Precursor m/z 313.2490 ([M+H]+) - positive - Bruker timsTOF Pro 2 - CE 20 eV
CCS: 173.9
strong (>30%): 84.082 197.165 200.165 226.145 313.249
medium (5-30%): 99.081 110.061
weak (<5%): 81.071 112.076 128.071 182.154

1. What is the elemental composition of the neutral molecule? C17H32N2O3
2. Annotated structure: CCC(CC)NC(=O)N1CCC(OCC2CCCCO2)CC1
